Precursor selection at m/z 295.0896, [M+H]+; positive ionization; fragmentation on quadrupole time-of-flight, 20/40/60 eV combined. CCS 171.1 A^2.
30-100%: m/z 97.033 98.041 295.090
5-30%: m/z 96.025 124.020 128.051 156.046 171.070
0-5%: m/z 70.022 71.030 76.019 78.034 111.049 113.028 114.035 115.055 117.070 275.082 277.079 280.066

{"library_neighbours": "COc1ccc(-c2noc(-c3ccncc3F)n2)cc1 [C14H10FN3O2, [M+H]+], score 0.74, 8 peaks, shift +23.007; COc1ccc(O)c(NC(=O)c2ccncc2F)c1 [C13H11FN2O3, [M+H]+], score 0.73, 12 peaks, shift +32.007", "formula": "C14H12F2N2O3", "fragments": "280.066 C13H10F2N2O3+, 277.079 C14H11F2N2O2+, 128.051 C6H7FNO+, 98.041 C5H5FN+, 97.033 C5H4FN+, 96.025 C5H3FN+", "neutral_losses": "CH3 (a methyl radical) to 280.066; H2O (water) to 277.079", "name": "3-fluoro-N-(5-fluoro-2,4-dimethoxyphenyl)pyridine-4-carboxamide", "smiles": "COc1cc(OC)c(NC(=O)c2ccncc2F)cc1F"}
